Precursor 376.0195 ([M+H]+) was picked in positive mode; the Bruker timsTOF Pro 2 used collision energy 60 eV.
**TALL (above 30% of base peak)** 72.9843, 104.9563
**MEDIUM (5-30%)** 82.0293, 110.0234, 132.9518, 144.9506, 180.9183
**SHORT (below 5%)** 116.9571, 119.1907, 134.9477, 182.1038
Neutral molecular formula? C13H14ClN3O4S2. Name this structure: 1-[(5-chlorothiophen-2-yl)sulfonyl]-4-(3-methyl-1,2-oxazole-5-carbonyl)piperazine. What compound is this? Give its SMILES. Cc1cc(C(=O)N2CCN(S(=O)(=O)c3ccc(Cl)s3)CC2)on1.
